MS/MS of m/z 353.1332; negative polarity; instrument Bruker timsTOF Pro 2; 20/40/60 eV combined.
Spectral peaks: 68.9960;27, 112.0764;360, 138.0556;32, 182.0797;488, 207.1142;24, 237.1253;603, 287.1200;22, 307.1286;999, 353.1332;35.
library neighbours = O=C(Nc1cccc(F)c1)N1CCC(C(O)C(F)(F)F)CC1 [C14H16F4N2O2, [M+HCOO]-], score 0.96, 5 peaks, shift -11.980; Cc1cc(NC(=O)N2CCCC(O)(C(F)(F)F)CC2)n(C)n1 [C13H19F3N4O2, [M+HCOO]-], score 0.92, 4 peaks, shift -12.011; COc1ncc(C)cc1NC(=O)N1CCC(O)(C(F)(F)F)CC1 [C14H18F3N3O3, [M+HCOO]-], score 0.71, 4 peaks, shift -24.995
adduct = [M+HCOO]-
neutral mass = 308.1348
candidate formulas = C13H19F3N2O3 (+0.7 ppm), C14H23F2O3P (-0.9 ppm), C16H21FN2OS (-2.8 ppm), C19H17FN2O (+8.1 ppm); 33 CHNOPSFCl formulas within 10 ppm
formula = C13H19F3N2O3
fragments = 307.1286 C13H18F3N2O3-; 182.0797 C7H11F3NO-; 138.0556 C7H8NO2-; 112.0764 C6H10NO-
neutral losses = CH2O2 (formic acid from the adduct) to 307.1286
groups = alcohol; urea; trifluoromethyl
smiles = O=C(NC1C2COCC21)N1CCCC(O)(C(F)(F)F)CC1
